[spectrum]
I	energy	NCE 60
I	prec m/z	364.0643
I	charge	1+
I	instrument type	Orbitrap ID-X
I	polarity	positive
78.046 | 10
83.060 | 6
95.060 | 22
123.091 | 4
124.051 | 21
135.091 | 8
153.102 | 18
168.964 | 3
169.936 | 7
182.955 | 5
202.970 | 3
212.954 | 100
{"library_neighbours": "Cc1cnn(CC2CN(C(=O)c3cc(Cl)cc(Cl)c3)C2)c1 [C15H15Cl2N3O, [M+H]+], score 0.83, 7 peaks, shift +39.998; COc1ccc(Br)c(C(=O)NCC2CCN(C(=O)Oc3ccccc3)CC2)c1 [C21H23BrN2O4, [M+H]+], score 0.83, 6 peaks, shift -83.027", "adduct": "[M+H]+", "formula": "C16H18BrN3O2", "fragments": "212.954 C8H6BrO2+; 135.091 C8H11N2+; 95.060 C5H7N2+; 83.060 C4H7N2+; 78.046 C6H6+", "smiles": "COc1ccc(Br)c(C(=O)N2CC(Cn3cc(C)cn3)C2)c1"}
